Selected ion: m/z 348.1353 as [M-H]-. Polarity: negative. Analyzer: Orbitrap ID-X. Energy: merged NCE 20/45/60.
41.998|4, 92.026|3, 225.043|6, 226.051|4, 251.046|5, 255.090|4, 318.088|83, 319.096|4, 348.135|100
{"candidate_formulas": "C20H19N3O3 (-0.2 ppm), C11H21FN7O3P (-0.5 ppm), C13H16FN9O2 (+4.2 ppm), C9H22ClF2N7O3 (-4.3 ppm); 31 CHNOPSFCl formulas within 5 ppm", "formula": "C20H19N3O3", "fragments": "318.088 C18H12N3O3-; 225.043 C13H7NO3-; 41.998 CNO-", "smiles": "CCOc1ccc(C(=O)Nc2ccc(Oc3ccc(C)nn3)cc2)cc1"}
